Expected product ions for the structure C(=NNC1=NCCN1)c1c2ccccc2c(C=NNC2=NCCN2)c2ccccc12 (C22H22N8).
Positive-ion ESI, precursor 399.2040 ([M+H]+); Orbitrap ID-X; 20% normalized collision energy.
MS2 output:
>30%	399.2046,289.1466,216.0813,111.0661,86.0710
